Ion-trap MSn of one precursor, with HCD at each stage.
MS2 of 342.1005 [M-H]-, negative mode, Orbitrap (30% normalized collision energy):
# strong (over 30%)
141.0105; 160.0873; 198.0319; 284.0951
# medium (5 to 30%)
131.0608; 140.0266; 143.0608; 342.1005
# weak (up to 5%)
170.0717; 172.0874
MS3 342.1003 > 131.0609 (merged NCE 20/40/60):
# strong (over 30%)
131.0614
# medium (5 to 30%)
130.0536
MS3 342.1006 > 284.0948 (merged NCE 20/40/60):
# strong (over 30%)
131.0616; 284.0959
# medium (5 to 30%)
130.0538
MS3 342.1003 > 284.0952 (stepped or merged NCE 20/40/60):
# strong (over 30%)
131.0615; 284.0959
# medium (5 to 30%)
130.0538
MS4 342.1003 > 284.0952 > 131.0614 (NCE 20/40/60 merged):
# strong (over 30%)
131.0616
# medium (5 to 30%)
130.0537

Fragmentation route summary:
C18H17ClN3O2- -(C10H10ClNO2)-> C8H7N2-
C18H17ClN3O2- -(C2H2O2)-> C16H15ClN3- -(C8H8ClN)-> C8H7N2-
Q: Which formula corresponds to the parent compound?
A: C18H18ClN3O2
Q: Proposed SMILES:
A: Cc1cc(Cl)ccc1OCC(=O)NCCc1nc2ccccc2[nH]1
